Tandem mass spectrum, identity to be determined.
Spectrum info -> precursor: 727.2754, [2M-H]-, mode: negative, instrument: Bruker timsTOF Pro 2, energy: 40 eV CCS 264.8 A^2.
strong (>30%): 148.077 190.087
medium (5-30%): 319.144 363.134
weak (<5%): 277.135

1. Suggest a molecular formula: C21H20N2O4
2. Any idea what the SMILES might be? OC(=O)C(NC(=O)CC1c2ccccc2C=CN1C(C)=O)c1ccccc1
